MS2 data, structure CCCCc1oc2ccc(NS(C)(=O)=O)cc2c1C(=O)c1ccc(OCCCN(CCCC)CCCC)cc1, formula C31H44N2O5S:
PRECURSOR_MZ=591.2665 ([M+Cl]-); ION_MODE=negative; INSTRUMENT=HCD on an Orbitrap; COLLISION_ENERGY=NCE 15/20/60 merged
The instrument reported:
strong (>30%): 555.2881 [C31H43N2O5S-]
medium (5-30%): 308.1280 76.9698 [CHO2S-] 307.1204 356.0582 [C18H14NO5S-] 306.1119 93.0342 [C6H5O-]
weak (<5%): 320.1284 [C20H18NO3-]
